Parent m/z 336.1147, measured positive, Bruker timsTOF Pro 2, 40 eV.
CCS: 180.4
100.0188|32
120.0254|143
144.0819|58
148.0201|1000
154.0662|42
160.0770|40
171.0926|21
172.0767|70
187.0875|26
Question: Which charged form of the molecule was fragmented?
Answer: [M+H]+
Question: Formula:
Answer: C19H14FN3O2
Question: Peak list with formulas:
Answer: 148.0201 C8H3FNO+; 120.0254 C7H3FN+
Question: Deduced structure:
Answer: N#Cc1cc(C(=O)N2CCC3(C2)C(=O)Nc2ccccc23)ccc1F
